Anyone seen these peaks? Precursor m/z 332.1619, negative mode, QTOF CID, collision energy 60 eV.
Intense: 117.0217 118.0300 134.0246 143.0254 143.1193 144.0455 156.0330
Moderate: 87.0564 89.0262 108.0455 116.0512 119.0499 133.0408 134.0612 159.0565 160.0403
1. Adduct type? [M-H]-
2. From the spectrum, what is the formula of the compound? C17H23N3O4
3. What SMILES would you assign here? CC1Oc2c(cccc2C(=O)N(C)CC(=O)NC(C)(C)C)NC1=O
